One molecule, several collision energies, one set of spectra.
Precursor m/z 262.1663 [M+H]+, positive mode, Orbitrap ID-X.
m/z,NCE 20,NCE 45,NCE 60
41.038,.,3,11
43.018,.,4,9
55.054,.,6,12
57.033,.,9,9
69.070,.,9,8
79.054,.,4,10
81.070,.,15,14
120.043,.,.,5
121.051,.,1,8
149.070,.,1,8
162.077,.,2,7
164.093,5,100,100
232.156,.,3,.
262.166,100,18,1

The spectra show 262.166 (C13H20N5O+) as the strongest signal at low energy, with 164.093 (C7H10N5+) taking its place at high energy.
- Give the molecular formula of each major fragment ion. 164.093 C7H10N5+; 81.070 C6H9+; 79.054 C6H7+; 55.054 C4H7+; 41.038 C3H5+
- Predicted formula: C13H19N5O
- Give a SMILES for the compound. CN(C)c1ncnc2c1ncn2CC1CCCOC1
